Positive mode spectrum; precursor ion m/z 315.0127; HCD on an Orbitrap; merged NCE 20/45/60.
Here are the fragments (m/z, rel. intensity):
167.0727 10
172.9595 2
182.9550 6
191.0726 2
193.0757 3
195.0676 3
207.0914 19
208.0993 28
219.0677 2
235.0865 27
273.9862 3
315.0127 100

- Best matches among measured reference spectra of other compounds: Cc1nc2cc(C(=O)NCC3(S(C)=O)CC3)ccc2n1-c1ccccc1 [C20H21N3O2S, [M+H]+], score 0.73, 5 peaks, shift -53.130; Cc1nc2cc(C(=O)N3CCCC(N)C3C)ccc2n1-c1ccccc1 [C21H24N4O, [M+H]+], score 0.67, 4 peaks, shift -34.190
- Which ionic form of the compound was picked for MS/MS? [M+H]+
- Which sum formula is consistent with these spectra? C15H11BrN2O
- Observed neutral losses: BrH (hydrogen bromide) to 235.0865
- Which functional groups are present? benzene ring; pyrazole; aryl bromide
- 2D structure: Cc1nn(-c2ccc(Br)cc2)c2c(=O)ccccc12
